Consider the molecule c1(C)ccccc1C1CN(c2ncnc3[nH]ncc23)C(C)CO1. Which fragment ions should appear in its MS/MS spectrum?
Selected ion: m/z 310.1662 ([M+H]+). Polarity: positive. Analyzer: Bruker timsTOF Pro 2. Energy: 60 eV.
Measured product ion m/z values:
80.0503 11
91.0547 43
105.0452 14
109.0515 44
115.0548 100
117.0704 27
118.0405 10
119.0361 31
121.0515 22
132.0565 14
133.0624 9
134.0598 7
135.0670 18
136.0628 18
148.0629 21
149.0828 24
154.0658 9
181.0783 13
225.1148 7
CCS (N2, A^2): 177.1
